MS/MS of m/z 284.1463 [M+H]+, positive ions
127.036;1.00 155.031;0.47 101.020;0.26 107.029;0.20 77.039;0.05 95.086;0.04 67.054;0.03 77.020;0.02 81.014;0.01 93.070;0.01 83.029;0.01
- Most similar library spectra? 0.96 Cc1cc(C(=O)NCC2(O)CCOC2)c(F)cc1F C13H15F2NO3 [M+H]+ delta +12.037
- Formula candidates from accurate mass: C10H25N3O2S2 (+0.7 ppm), C15H19F2NO2 (+2.3 ppm), C9H21N3O7 (+3.8 ppm), C11H26NO3PS (+6.8 ppm), C9H22ClN5O3 (-7.4 ppm); 17 CHNOPSFCl formulas within 10 ppm
- Give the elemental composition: C15H19F2NO2
- Index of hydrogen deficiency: 6
- Give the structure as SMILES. Cc1cc(C(=O)NC2CCCC2(C)CO)c(F)cc1F
- Instrument: Bruker timsTOF Pro 2
- Collision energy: 60 eV
- CCS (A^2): 162.3
